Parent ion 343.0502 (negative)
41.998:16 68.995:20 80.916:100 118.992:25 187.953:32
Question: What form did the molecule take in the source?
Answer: [M+Cl]-
Question: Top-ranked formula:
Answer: C12H15F3N2O2S
Question: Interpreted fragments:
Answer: 68.995 CF3-, 41.998 CNO-
Question: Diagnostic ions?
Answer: 41.998 = cyanate
Question: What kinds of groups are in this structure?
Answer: alcohol, urea, piperidine, thiophene, trifluoromethyl
Question: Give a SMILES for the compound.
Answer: C(=O)(Nc1cscc1C)N1CCC(O)(C(F)(F)F)CC1
Question: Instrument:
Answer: Orbitrap ID-X
Question: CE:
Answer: 60% (normalized)
